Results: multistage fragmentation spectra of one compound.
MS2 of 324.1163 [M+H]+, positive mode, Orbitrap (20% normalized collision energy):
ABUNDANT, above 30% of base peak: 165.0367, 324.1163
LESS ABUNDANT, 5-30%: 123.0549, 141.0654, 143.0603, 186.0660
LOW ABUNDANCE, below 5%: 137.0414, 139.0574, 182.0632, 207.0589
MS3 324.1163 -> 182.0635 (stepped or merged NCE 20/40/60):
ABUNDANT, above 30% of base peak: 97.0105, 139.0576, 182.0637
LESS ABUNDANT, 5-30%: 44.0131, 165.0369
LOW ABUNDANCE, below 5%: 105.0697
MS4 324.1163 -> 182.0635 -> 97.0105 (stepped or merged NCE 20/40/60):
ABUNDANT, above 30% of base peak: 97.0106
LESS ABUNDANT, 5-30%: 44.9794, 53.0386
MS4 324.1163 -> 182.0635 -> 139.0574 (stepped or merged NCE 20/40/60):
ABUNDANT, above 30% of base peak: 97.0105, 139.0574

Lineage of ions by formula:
C18H18N3OS+ -(C9H6N2)-> C9H12NOS+ -(C4H7NO)-> C5H5S+
C18H18N3OS+ -(C9H6N2)-> C9H12NOS+ -(CHNO)-> C8H11S+
formula: C18H17N3OS
smiles: c1[nH]c2ccccc2c1C=NNC(=O)c1csc2c1CCCC2
